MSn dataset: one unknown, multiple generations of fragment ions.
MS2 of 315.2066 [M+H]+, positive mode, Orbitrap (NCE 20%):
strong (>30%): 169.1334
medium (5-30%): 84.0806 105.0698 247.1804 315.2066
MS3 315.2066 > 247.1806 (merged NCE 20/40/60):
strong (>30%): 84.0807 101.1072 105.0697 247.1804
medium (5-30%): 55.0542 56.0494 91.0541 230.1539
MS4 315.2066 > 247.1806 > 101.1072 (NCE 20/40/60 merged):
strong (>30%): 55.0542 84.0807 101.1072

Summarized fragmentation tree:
C19H27N2O2+ -(C4H4O)-> C15H23N2O+ -(C10H10O)-> C5H13N2+
Top-ranked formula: C19H26N2O2
What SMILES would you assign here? CC(CC(=O)N1CCC(NC(=O)C2CC2)CC1)c1ccccc1
